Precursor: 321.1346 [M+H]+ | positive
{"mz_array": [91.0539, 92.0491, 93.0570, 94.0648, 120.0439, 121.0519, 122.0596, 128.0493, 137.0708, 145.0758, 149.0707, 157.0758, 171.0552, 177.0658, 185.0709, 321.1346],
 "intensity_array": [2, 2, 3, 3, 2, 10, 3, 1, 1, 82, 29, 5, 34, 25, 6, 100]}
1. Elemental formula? C18H16N4O2
2. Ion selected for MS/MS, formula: C18H17N4O2+
3. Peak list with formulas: 171.0552 C10H7N2O+, 149.0707 C8H9N2O+, 145.0758 C9H9N2+
4. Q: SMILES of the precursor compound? O=C(Cn1nc(C2CC2)ccc1=O)Nc1cccc2ncccc12
5. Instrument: Orbitrap ID-X
6. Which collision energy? NCE 20/30/45/60 merged
